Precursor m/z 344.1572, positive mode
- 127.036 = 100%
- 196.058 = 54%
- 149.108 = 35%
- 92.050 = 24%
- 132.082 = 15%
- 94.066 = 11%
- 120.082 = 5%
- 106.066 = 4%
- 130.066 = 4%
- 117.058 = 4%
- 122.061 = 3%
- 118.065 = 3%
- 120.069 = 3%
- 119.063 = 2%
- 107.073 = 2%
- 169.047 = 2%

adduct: [M+H]+
candidate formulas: C19H19F2N3O (+0.9 ppm), C10H22FN5O7 (-1.2 ppm), C14H22FN5O2S (+6.1 ppm), C10H25N5O6S (-7.7 ppm), C18H27Cl2NO (+8.6 ppm); 50 CHNOPSFCl formulas within 10 ppm
formula: C19H19F2N3O
name: (4R,5S)-1-cyclopropyl-4-{[(2,3-difluorophenyl)methyl]amino}-5-(pyridin-3-yl)pyrrolidin-2-one
smiles: O=C1CC(NCc2cccc(F)c2F)C(c2cccnc2)N1C1CC1
instrument: Bruker timsTOF Pro 2
collision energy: 40 eV
ccs: 177.0
